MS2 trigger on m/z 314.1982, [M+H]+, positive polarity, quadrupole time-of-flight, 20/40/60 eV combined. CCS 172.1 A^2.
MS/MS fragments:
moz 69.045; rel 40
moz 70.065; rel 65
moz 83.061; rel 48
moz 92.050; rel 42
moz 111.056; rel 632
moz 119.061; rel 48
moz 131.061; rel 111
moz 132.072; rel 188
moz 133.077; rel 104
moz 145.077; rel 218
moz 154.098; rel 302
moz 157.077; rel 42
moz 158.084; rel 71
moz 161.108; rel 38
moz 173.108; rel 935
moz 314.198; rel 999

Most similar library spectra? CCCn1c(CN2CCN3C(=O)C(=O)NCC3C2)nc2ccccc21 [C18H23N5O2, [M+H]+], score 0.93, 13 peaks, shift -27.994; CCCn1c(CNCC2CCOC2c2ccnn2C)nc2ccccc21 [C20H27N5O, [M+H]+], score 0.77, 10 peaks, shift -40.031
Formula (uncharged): C17H23N5O
Candidate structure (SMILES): N1(Cc2nc3ccccc3n2CCC)CCN2C(=O)NCC2C1
Exam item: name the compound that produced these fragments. 7-[(1-propyl-1H-1,3-benzodiazol-2-yl)methyl]-octahydroimidazo[1,5-a]pyrazin-3-one
